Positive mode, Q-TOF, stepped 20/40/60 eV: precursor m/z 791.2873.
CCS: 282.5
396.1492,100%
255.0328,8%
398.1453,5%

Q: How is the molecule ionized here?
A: [2M+H]+
Q: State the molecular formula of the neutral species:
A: C22H22ClN3O2
Q: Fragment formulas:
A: 255.0328 C14H8ClN2O+
Q: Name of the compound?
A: 2-[1-(4-chlorophenyl)-1H-1,3-benzodiazole-6-carbonyl]-octahydro-1H-isoindol-5-ol
Q: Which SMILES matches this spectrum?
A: O=C(c1ccc2ncn(-c3ccc(Cl)cc3)c2c1)N1CC2CCC(O)CC2C1
